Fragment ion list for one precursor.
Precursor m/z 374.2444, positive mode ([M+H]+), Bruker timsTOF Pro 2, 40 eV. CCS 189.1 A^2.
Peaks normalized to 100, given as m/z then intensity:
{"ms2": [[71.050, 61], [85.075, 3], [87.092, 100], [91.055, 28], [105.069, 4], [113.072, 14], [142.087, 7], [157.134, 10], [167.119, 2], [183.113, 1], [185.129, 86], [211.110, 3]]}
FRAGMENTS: 185.129 C9H17N2O2+; 113.072 C5H9N2O+; 91.055 C7H7+; 87.092 C4H11N2+; 71.050 C4H7O+
DIAGNOSTIC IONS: 91.055 = benzyl/tropylium
FORMULA: C21H31N3O3
GROUPS: amide, urea, benzene ring, piperazine
SMILES: CCCC(Cc1ccccc1)NC(=O)N1CCN(C(=O)C2CCCO2)CC1
NAME: 4-(oxolane-2-carbonyl)-N-(1-phenylpentan-2-yl)piperazine-1-carboxamide
